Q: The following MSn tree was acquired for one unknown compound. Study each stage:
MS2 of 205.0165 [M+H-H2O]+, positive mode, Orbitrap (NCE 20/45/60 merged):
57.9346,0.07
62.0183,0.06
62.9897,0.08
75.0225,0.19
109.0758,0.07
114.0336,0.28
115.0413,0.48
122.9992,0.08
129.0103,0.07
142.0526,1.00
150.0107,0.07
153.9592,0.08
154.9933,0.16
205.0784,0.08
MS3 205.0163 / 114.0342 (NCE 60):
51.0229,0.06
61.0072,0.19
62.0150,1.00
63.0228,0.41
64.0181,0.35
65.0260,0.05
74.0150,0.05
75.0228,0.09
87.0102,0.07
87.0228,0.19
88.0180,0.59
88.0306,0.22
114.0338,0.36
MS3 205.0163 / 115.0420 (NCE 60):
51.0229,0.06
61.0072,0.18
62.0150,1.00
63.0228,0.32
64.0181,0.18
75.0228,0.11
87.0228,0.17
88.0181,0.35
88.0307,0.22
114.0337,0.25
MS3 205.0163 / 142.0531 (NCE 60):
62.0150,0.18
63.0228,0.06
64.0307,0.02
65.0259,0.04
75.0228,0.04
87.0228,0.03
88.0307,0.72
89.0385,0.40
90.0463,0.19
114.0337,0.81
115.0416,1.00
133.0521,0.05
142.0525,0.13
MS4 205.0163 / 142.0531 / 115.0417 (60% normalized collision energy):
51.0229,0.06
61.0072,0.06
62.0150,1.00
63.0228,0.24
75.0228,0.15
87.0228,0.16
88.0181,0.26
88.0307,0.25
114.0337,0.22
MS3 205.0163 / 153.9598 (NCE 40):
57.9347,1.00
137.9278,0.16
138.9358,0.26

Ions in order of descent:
C10H6ClN2O+, minus CClO gives C9H6N2+, minus CHN gives C8H5N+
Q: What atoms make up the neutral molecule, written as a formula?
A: C10H7ClN2O2
Q: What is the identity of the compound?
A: 1-(2-chlorophenyl)-1H-pyrazole-3-carboxylic acid
Q: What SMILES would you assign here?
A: O=C(O)c1ccn(-c2ccccc2Cl)n1
